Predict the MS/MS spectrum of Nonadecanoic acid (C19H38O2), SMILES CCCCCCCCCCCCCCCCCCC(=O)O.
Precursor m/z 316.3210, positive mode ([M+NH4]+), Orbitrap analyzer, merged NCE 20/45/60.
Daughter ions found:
41.0385, 10%; 42.0338, 4%; 43.0542, 9%; 44.0494, 10%; 57.0698, 37%; 70.0649, 22%
71.0853, 16%; 85.1011, 7%; 88.0755, 38%; 102.0911, 12%; 106.0861, 37%; 123.0217, 5%
131.0015, 5%; 316.3214, 100%
